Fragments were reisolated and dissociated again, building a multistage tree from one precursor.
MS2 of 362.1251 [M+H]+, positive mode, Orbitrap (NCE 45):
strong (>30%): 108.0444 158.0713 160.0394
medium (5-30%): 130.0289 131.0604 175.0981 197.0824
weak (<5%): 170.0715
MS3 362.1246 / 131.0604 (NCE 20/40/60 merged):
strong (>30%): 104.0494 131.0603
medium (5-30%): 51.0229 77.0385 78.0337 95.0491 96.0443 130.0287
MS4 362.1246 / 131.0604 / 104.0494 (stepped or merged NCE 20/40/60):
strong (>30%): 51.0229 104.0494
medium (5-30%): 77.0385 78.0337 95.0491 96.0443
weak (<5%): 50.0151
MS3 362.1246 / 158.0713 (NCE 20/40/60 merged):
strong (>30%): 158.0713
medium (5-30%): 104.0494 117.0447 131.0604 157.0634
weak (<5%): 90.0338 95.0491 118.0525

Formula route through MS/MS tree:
C19H16N5O3+, minus C11H9N3O3 gives C8H7N2+, minus CHN gives C7H6N+
C19H16N5O3+, minus C10H8N2O3 gives C9H8N3+
Proposed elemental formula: C19H15N5O3. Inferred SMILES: O=C(CN1C(=O)c2ccccc2C1=O)NCc1cccnc1-n1ccnc1.
